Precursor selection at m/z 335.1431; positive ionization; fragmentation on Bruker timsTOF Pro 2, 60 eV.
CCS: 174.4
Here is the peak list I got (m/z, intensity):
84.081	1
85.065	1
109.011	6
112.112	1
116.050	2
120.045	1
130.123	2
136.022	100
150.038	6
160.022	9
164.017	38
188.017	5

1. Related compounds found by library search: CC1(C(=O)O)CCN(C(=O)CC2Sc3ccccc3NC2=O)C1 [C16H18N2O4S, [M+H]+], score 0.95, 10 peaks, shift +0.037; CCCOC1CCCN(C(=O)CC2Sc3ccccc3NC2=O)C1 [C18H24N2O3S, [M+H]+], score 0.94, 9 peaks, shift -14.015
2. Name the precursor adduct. [M+H]+
3. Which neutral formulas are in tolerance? C17H22N2O3S (+2.1 ppm), C14H18N6O4 (-9.4 ppm), C22H22OS (-9.9 ppm); 63 CHNOPSFCl formulas within 10 ppm
4. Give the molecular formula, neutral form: C17H22N2O3S
5. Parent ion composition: C17H23N2O3S+
6. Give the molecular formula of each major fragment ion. 188.017 C10H6NOS+, 164.017 C8H6NOS+, 160.022 C9H6NS+, 150.038 C8H8NS+, 136.022 C7H6NS+, 109.011 C6H5S+
7. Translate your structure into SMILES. CCN(CC1CCCO1)C(=O)CC1Sc2ccccc2NC1=O
